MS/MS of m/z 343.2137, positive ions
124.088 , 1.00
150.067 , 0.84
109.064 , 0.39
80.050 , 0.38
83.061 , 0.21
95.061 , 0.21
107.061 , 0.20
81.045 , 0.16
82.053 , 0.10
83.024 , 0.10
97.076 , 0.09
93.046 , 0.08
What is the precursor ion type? [M+H]+
What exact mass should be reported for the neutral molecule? 342.2056
Formula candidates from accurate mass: C13H32Cl2N6 (-0.4 ppm), C16H27FN4O3 (-0.9 ppm), C19H26N4O2 (+2.5 ppm), C15H32ClFN2O3 (-6.2 ppm), C16H32F2O3S (+7.0 ppm); 33 CHNOPSFCl formulas within 10 ppm
What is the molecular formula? C19H26N4O2
What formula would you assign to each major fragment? 150.067 C7H8N3O+, 124.088 C6H10N3+, 95.061 C5H7N2+, 83.061 C4H7N2+, 80.050 C5H6N+
Identify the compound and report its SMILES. COCCc1cc(NC(=O)NCC2(C)Cc3ccccc3C2)n(C)n1
Instrument: Bruker timsTOF Pro 2
Energy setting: 60 eV
CCS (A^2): 185.9
